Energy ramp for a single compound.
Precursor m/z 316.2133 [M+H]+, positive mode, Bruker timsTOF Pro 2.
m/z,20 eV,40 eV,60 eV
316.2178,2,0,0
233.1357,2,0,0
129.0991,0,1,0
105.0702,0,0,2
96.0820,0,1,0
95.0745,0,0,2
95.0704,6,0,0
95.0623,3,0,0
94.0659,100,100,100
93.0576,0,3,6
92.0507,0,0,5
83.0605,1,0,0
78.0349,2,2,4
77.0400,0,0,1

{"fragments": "94.0659 C6H8N+", "formula": "C17H25N5O", "smiles": "C1CC(CNCc2ccn(C)c2)C(c2nccn2C)N(C)C1=O"}
